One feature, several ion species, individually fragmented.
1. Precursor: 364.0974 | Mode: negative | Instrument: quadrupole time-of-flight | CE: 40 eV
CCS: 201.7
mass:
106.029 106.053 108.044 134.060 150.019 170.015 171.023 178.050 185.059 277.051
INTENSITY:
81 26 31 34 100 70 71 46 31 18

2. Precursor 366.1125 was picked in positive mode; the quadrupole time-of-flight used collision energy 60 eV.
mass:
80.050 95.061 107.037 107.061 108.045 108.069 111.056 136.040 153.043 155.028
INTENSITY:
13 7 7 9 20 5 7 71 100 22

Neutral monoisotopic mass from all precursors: 365.1047 from 364.0974 as [M-H]-; 365.1052 from 366.1125 as [M+H]+.
{"formula": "C16H19N3O5S", "fragments": "from the [M-H]- precursor, 178.050 C9H8NO3-; 171.023 C6H7N2O2S-; 150.019 C7H4NO3-; 134.060 C8H8NO-; 106.029 C6H4NO-", "smiles": "c1(NS(=O)(=O)c2cnc3n2CCC3)cc(C(=O)O)ccc1OC(C)C"}
